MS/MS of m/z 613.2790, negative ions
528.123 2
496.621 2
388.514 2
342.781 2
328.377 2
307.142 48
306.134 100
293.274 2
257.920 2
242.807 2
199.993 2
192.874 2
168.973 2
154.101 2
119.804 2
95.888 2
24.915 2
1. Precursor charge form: [2M-H]-
2. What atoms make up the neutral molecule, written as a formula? C16H21NO5
3. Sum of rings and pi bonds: 7
4. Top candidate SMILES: CCC(Oc1ccccc1C)C(=O)N1CCOC(C(=O)O)C1
5. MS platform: Bruker timsTOF Pro 2
6. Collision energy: 40 eV
